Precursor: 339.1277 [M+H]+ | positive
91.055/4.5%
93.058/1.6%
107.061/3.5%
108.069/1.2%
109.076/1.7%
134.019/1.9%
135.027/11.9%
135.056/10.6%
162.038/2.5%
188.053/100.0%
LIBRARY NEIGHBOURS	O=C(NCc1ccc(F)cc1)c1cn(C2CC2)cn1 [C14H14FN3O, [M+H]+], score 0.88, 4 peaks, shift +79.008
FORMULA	C18H18N4OS
GROUPS	urea; benzene ring; pyridine; thiazole
SMILES	CC(NC(=O)NCc1ccncc1)c1nc(-c2ccccc2)cs1
NAME	3-[1-(4-phenyl-1,3-thiazol-2-yl)ethyl]-1-[(pyridin-4-yl)methyl]urea
INSTRUMENT	Bruker timsTOF Pro 2
COLLISION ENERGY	40 eV
CCS	176.5
